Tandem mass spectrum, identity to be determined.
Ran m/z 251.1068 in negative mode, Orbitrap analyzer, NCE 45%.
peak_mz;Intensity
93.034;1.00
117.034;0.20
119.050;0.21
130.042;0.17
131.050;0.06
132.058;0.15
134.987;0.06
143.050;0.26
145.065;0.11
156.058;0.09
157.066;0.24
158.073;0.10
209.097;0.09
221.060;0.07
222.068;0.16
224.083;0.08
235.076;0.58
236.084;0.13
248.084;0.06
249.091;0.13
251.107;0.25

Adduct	[M-H]-
Formula	C17H16O2
Smiles	C=CC(C=Cc1ccc(O)cc1)c1ccc(O)cc1
Name	(-)-nyasol
Main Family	Asparagaceae
